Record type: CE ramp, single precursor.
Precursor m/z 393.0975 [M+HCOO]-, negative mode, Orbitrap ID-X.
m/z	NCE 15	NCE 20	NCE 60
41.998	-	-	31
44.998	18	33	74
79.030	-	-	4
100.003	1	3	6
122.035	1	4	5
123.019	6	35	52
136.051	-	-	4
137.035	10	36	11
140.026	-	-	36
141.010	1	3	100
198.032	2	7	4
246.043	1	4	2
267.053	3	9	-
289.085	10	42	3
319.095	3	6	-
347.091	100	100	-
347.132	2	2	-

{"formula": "C16H17ClN4O3", "smiles": "Cc1cc(OCC(=O)NCCNC(=O)c2cnccn2)ccc1Cl", "name": "N-(2-{[(4-chloro-3-methylphenoxy)acetyl]amino}ethyl)pyrazine-2-carboxamide"}
